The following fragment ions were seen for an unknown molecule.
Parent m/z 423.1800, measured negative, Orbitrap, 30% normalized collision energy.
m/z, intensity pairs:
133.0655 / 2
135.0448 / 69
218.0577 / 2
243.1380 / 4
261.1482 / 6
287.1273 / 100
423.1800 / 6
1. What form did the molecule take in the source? [M-H]-
2. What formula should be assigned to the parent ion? C25H27O6-
3. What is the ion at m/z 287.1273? C17H19O4-
4. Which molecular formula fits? C25H28O6
5. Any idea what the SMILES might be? CC(C)=CCc1c(O)c(CC=C(C)C)c2c(c1O)C(=O)CC(c1cc(O)cc(O)c1)O2
6. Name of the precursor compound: Monotesone B
